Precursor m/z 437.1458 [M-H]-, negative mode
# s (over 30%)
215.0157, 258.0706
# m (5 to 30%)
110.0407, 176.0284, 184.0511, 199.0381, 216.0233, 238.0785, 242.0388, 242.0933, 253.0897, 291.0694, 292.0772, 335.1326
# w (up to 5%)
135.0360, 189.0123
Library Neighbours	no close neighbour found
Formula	C23H23FN4O2S
Fragments	335.1326 C19H19N4S-; 258.0706 C13H12N3OS-; 216.0233 C10H6N3OS-; 215.0157 C10H5N3OS-; 176.0284 C8H6N3S-
Groups	amide; lactam; thioether; benzene ring; aryl fluoride
Smiles	CCC(SC1=Nc2ccccc2C2=NC(C(C)C)C(=O)N12)C(=O)Nc1ccc(F)cc1
Instrument	Orbitrap ID-X
Collision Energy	NCE 60%
